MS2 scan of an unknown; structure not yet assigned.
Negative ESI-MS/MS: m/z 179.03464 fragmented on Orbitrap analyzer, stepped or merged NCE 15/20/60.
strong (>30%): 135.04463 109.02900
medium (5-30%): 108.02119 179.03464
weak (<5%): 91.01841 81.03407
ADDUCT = [M-H]-
FORMULA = C9H8O4
SMILES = O=C(O)C1COc2ccccc2O1
